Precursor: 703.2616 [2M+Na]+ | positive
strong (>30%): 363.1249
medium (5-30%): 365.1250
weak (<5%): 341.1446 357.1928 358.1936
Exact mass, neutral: 340.1358. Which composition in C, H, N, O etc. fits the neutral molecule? C18H20N4OS. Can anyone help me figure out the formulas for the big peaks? 363.1249 C18H20N4NaOS+. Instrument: Bruker timsTOF Pro 2. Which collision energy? stepped 20/40/60 eV. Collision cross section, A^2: 253.4.
